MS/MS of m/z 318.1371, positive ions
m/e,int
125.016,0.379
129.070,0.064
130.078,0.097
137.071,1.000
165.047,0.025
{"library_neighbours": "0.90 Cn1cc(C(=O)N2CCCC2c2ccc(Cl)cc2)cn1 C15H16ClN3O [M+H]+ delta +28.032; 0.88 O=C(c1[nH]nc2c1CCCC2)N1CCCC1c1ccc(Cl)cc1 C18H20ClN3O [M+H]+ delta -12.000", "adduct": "[M+H]+", "neutral_mass": "317.1295", "formula": "C17H20ClN3O", "precursor_ion": "C17H21ClN3O+", "groups": "amide; benzene ring; pyrazole; aryl chloride", "smiles": "Cc1nn(C)c(C)c1C(=O)N1CC(Cc2ccccc2Cl)C1", "instrument": "Bruker timsTOF Pro 2", "collision_energy": "40 eV", "ccs": "175.4"}
